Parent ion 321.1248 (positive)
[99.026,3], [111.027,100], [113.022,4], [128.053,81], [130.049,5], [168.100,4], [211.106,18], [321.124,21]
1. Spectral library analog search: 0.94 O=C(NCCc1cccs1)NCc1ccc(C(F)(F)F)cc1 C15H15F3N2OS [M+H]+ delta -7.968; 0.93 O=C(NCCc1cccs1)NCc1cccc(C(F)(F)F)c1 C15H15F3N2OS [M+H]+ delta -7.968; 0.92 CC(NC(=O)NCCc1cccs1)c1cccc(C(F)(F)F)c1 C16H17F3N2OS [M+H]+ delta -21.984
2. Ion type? [M+H]+
3. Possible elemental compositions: C14H19F3N2OS (+1.6 ppm), C11H20F4N2O2S (-2.0 ppm), C11H20N4O5S (+6.5 ppm), C14H14F2N6O (-6.8 ppm), C8H22ClFN6O2S (-7.0 ppm); 59 CHNOPSFCl formulas within 10 ppm
4. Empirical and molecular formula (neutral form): C14H19F3N2OS
5. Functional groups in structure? urea; thiophene; trifluoromethyl
6. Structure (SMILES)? O=C(NCCc1cccs1)NC1CCC(C(F)(F)F)CC1
7. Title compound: 3-[2-(thiophen-2-yl)ethyl]-1-[4-(trifluoromethyl)cyclohexyl]urea
8. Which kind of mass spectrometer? Bruker timsTOF Pro 2
9. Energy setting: 20 eV
10. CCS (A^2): 172.5
